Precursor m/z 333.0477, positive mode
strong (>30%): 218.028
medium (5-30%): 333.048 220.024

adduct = [M+H]+
neutral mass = 332.0402
formula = C14H12N4O2S2
fragments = 218.028 C11H8NO2S+
smiles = n1ncn(C)c1SCc1csc(-c2ccc3c(c2)OCO3)n1
instrument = Bruker timsTOF Pro 2
collision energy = 20 eV
ccs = 171.9
